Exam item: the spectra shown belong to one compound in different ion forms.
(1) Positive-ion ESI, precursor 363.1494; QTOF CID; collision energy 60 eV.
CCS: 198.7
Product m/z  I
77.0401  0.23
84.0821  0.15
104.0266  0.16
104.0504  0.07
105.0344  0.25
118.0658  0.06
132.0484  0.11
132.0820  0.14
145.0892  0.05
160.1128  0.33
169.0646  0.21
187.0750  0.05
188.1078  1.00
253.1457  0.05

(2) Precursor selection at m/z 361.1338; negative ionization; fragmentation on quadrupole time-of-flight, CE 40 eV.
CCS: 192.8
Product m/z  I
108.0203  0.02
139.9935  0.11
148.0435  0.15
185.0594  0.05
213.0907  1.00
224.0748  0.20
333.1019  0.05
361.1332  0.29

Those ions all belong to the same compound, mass 362.1421 from 363.1494 as [M+H]+, 362.1411 from 361.1338 as [M-H]-.
1. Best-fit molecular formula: C17H22N4O3S
2. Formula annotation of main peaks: from the [M+H]+ precursor, 132.0484 C5H10NOS+, 105.0344 C7H5O+, 104.0504 C7H6N+, 84.0821 C5H10N+, 77.0401 C6H5+
3. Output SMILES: c1(NC(=O)c2ccc(S(=O)(=O)N3CCCCC3)cc2)ccnn1CC
